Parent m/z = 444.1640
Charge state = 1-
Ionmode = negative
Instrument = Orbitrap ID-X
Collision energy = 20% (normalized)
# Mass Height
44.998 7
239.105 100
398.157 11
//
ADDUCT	[M+HCOO]-
NEUTRAL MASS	399.1655
FORMULA	C18H21N7O4
NEUTRAL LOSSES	CH2O2 (formic acid from the adduct) to 398.157
CLASS	Nucleosides, nucleotides, and analogues > Purine nucleosides
GROUPS	amide, alcohol, aniline nitrogen, benzene ring, imidazole, pyrimidine
NAME	Ab-meca
SMILES	CNC(=O)C1OC(n2cnc3c(NCc4ccc(N)cc4)ncnc32)C(O)C1O
